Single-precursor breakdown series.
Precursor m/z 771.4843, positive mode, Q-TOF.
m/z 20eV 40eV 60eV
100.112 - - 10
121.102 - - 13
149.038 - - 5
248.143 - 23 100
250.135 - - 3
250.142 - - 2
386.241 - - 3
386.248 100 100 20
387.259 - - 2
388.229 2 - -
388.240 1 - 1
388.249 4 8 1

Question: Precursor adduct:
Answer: [2M+H]+
Question: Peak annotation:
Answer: 121.102 C9H13+
Question: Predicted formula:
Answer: C19H35N3O3S
Question: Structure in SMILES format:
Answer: O=C(CCC1CCCCC1)N1CCN(S(=O)(=O)N2CCCCCC2)CC1
